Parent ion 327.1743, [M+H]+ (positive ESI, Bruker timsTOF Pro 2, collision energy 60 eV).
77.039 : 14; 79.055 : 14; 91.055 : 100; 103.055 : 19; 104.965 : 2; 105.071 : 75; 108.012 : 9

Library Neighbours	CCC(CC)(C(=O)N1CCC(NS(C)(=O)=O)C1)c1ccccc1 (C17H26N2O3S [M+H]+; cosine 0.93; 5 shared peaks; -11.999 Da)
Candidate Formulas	C16H26N2O3S (+1.9 ppm), C15H31ClO3S (-3.7 ppm), C13H24F2N2O5 (+5.2 ppm); 38 CHNOPSFCl formulas within 10 ppm
Formula	C16H26N2O3S
Diagnostic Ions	91.055 = benzyl/tropylium; 77.039 = phenyl
Smiles	CN(C)S(=O)(=O)CC(=O)NC(Cc1ccccc1)C(C)(C)C
